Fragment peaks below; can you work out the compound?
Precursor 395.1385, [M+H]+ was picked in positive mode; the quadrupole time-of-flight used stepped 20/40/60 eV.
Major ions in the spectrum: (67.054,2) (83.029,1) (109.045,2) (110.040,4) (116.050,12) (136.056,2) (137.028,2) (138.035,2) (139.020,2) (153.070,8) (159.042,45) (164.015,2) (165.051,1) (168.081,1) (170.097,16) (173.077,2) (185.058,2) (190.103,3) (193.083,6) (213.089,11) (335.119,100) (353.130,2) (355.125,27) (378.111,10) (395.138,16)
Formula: C20H18F4N2O2
Smiles: NC(=O)c1cc(NC(=O)C2(c3cccc(C(F)(F)F)c3)CCCC2)ccc1F
